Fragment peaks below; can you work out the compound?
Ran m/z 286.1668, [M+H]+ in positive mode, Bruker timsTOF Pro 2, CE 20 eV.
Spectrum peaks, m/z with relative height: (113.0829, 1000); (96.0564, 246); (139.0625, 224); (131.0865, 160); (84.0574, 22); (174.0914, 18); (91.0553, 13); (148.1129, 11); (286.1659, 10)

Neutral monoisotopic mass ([M+H]+): 286.1668 - 1.0073 = 285.1595 Da
The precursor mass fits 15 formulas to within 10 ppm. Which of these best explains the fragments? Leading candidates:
C15H19N5O +2.0 ppm, 100%
C12H20FN5O2 -2.0 ppm, 99%
C13H24N3O2P -3.8 ppm, 99%
C12H23N5OS -9.8 ppm, 99%
Equal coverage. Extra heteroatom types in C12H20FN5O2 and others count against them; C15H19N5O stands (+2.0 ppm, RDBE 9).
Here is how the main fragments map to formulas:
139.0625 C5H7N4O+, loss of C10H13N
131.0865 C10H11+, loss of C5H9N5O
113.0829 C4H9N4+, loss of C11H11NO
96.0564 C4H6N3+, loss of C11H14N2O
Hence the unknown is Cc1n[nH]c(CNC(=O)NCC2CC2c2ccccc2)n1, corresponding to C15H19N5O.
